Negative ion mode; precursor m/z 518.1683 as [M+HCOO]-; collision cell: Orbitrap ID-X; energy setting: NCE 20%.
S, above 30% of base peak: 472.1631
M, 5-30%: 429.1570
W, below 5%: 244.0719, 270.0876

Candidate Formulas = C25H23N5O5 (+0.4 ppm), C17H33ClFN5O3S2 (+0.8 ppm), C13H29ClF4N7O3P (+1.4 ppm), C15H21F6N9O2 (-4.5 ppm), C18H33Cl2F4NO4 (-4.6 ppm); 129 CHNOPSFCl formulas within 5 ppm
Formula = C25H23N5O5
Smiles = c1c(C)oc(C)c1-c1cc(C(=O)NCc2cccc(C3(C)NC(=O)NC3=O)c2)c2c(C)noc2n1
